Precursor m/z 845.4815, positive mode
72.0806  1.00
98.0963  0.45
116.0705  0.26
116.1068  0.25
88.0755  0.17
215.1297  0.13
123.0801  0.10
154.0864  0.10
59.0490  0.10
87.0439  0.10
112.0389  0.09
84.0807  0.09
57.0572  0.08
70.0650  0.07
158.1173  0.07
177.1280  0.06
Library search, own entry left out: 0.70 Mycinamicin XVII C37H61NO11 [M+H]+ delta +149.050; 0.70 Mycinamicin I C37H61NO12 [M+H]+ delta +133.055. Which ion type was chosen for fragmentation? [M+H]+. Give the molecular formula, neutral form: C43H65FN6O10. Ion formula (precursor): C43H66FN6O10+. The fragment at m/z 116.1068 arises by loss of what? C37H52FN5O9. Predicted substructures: lactone; ketone; alcohol; methoxy; tertiary amine; aniline nitrogen; carbamate. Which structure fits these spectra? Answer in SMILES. O1C(=O)C(C)(F)C(=O)C(C)C(OC2OC(C)CC(N(C)C)C2O)C(C)(OC)CC(C)C(=O)C(C)C2N(CCCCn3cc(-c4cccc(N)c4)nn3)C(=O)OC2(C)C1CC. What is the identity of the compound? Solithromycin. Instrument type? Orbitrap ID-X. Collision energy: NCE 60.
